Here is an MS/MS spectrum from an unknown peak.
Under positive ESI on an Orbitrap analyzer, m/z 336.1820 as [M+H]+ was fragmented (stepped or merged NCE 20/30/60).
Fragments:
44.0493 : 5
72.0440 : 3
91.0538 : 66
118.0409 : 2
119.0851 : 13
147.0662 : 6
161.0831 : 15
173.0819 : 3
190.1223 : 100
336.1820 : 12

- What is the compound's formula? C19H21N5O
- Deduced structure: CCC(C(=O)NCCn1ccc(-c2cnccn2)n1)c1ccccc1
